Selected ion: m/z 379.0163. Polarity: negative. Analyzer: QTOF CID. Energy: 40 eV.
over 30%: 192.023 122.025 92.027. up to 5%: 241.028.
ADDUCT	[M-H]-
FORMULA	C16H13ClN2O5S
SMILES	CN(C(=O)c1cccc([N+](=O)[O-])c1)C1CS(=O)(=O)c2ccc(Cl)cc21
NAME	N-(5-chloro-1,1-dioxo-2,3-dihydro-1lambda6-benzothiophen-3-yl)-N-methyl-3-nitrobenzamide
